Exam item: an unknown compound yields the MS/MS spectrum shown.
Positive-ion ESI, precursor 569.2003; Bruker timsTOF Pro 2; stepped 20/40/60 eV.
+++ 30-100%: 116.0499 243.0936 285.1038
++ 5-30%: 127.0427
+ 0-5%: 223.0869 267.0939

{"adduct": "[2M+H]+", "fragments": "285.1038 C16H14FN2O2+; 116.0499 C8H6N+", "formula": "C16H13FN2O2", "groups": "amide; nitrile; benzene ring; aryl fluoride", "smiles": "C(#N)c1cccc(COc2ccc(NC(C)=O)cc2F)c1"}
